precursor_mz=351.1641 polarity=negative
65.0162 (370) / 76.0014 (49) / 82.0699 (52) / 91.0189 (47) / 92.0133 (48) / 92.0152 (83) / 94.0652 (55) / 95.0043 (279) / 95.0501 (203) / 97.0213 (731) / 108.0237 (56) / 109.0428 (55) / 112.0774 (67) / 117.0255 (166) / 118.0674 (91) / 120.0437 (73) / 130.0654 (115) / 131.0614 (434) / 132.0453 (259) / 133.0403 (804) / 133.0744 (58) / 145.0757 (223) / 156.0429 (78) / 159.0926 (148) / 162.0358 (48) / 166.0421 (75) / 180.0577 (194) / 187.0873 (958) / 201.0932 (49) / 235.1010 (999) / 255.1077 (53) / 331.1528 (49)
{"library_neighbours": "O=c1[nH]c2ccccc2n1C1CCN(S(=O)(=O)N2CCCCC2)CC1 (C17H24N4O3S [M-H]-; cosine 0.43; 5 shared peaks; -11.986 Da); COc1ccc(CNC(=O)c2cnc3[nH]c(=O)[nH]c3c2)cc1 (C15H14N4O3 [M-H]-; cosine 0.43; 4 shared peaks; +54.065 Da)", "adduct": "[M-H]-", "formula": "C17H22F2N4O2", "fragments": "187.0873 C11H11N2O-; 132.0453 C8H6NO-; 131.0614 C8H7N2-; 97.0213 C4H2FN2-; 95.0043 C4FN2-", "rdbe": "8", "groups": "amide, piperazine, pyrrolidine, pyrazole", "smiles": "CC1(CC(=O)N2CC3CCC(C2)N3C(=O)c2cc(C(F)F)[nH]n2)CC1", "instrument": "Bruker timsTOF Pro 2", "collision_energy": "60 eV", "ccs": "188.5"}
